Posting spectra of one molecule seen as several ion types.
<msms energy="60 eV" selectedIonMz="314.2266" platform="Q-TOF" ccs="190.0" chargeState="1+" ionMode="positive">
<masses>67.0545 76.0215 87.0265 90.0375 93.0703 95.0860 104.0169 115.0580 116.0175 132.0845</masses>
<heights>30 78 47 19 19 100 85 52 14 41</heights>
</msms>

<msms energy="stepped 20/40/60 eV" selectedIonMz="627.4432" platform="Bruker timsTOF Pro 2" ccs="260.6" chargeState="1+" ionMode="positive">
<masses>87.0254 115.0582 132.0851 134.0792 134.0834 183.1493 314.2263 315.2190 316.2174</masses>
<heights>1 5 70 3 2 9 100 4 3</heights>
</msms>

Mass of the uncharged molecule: 313.2193 from 314.2266 as [M+H]+; 313.2180 from 627.4432 as [2M+H]+.
1. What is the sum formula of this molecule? C16H31N3OS
2. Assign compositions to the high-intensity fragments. from the [M+H]+ precursor, 115.0580 C6H11S+, 104.0169 C3H6NOS+, 95.0860 C7H11+, 87.0265 C4H7S+, 76.0215 C2H6NS+
3. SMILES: CC1CCSCCN1C(=O)NC1CCC(CN(C)C)CC1
